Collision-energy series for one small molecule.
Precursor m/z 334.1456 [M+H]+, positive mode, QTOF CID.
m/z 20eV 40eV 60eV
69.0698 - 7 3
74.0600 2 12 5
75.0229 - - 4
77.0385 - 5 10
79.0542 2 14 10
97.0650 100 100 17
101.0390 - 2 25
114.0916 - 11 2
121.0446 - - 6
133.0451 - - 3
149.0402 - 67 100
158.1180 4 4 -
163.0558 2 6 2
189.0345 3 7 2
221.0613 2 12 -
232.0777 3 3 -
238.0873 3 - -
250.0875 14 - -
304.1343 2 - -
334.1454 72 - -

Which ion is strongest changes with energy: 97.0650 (C6H9O+) at the low end, 149.0402 (C9H6FO+) at the high end.
Q: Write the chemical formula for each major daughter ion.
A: 250.0875 C13H13FNO3+; 221.0613 C12H10FO3+; 149.0402 C9H6FO+; 114.0916 C6H12NO+; 101.0390 C8H5+; 97.0650 C6H9O+; 79.0542 C6H7+; 74.0600 C3H8NO+
Q: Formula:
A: C18H20FNO4
Q: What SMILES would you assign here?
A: O=C(Cc1coc2cc(F)ccc12)N1CCOC2(CCCOC2)C1
